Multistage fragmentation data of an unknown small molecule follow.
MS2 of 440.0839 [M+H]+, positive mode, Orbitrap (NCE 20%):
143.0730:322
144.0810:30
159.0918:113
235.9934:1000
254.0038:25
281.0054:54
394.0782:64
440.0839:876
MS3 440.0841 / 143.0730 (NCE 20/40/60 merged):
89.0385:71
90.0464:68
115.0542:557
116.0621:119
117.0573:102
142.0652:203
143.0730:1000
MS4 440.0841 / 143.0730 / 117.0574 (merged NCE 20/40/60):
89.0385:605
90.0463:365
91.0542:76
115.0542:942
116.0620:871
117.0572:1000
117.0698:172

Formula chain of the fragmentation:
C22H19ClN3O3S+, minus C12H10ClN2O3S gives C10H9N+, minus C2H2 gives C8H7N+
MolecularFormula: C22H18ClN3O3S
Which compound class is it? Carboxylic acids and derivatives / Amino acids, peptides, and analogues
Resolved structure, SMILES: Cc1nc(-c2ccccc2Cl)sc1C(=O)NC(Cc1c[nH]c2ccccc12)C(=O)O
